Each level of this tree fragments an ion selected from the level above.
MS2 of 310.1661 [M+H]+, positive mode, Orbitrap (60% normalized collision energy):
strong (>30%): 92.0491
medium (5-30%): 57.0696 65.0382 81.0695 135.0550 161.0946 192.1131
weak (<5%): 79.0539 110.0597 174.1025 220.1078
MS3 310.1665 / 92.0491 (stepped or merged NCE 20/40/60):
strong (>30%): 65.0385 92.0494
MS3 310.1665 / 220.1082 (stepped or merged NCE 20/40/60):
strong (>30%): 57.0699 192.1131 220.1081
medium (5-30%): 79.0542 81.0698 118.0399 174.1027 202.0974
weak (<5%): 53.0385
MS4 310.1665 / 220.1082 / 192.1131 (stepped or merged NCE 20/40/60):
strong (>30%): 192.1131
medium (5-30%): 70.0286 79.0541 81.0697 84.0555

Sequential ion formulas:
C17H20N5O+, minus C11H14N4O gives C6H6N+
Chemical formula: C17H19N5O. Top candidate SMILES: CC(C)(C)c1cc(C(=O)NCc2cccnc2)nc2ccnn12. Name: 7-TERT-BUTYL-N-[(PYRIDIN-3-YL)METHYL]PYRAZOLO[1,5-A]PYRIMIDINE-5-CARBOXAMIDE.
